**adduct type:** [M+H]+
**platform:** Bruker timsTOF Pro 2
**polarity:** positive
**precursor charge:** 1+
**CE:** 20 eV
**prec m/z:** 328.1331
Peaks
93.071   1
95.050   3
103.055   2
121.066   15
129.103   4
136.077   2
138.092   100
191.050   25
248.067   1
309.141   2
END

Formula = C14H21N3O4S
Fragments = 138.092 C8H12NO+, 129.103 C6H13N2O+, 121.066 C8H9O+, 95.050 C6H7O+
Rdbe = 6
Smiles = O=C1NCCCCC1NS(=O)(=O)N1CCCC1c1ccco1
Name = 2-(furan-2-yl)-N-(2-oxoazepan-3-yl)pyrrolidine-1-sulfonamide
